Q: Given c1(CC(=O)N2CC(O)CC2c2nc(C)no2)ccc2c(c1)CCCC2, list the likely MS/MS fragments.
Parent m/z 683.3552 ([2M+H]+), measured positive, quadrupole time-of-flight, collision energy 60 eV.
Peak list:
mz,intensity,formula
86.061,100,C4H8NO+
105.033,22,
145.101,84,C11H13+
170.093,72,C7H12N3O2+
Collision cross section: 254.2
